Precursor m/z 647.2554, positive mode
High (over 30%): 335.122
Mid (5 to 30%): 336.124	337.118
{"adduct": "[2M+Na]+", "formula": "C12H22F2N2O3S", "instrument": "Bruker timsTOF Pro 2", "collision_energy": "stepped 20/40/60 eV", "ccs": "248.6"}
